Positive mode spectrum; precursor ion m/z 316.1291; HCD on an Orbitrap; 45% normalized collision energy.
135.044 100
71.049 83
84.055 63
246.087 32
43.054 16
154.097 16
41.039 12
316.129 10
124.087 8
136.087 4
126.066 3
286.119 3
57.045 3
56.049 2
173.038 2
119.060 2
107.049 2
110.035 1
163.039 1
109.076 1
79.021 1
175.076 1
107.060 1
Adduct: [M+H]+
Neutral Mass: 315.1219
Formula: C16H17N3O4
Rdbe: 10
Smiles: O=C(Cc1ccc2c(c1)OCO2)Nc1cnn(C2CCOC2)c1
